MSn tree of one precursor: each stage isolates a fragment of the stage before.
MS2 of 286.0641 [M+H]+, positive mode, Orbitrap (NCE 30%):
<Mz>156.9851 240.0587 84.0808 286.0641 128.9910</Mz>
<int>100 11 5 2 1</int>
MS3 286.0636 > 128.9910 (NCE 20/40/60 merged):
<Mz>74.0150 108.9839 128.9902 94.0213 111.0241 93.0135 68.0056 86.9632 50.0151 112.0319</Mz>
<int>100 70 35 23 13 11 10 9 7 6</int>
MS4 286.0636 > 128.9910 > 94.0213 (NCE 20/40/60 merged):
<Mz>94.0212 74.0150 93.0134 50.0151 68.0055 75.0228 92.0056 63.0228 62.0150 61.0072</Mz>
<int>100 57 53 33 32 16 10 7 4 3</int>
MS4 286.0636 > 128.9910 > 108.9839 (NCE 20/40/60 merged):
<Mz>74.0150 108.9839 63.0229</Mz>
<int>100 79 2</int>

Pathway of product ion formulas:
C13H14ClFNO3+ -(C7H11NO3)-> C6H3ClF+ -(Cl)-> C6H3F+
C13H14ClFNO3+ -(C7H11NO3)-> C6H3ClF+ -(FH)-> C6H2Cl+
formula	C13H13ClFNO3
smiles	CC1(C(=O)O)CCN(C(=O)c2ccc(Cl)cc2F)C1
